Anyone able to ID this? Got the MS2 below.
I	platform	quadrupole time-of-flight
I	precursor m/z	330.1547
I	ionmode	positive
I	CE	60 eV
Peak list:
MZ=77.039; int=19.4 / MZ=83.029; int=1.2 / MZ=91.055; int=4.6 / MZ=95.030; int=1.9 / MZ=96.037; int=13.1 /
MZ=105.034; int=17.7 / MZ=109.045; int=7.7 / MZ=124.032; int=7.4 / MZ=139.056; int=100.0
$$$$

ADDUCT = [M+H]+
PRECURSOR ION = C16H25FNO3S+
FRAGMENTS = 139.056 C8H8FO+, 124.032 C7H5FO+, 109.045 C7H6F+, 105.034 C7H5O+, 96.037 C6H5F+, 91.055 C7H7+, 77.039 C6H5+
DIAGNOSTIC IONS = 109.045 = fluorobenzyl; 91.055 = benzyl/tropylium; 77.039 = phenyl
FORMULA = C16H24FNO3S
RDBE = 5
SMILES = C1CCC(N(C)Cc2ccc(OC)c(F)c2)C(S(C)(=O)=O)C1
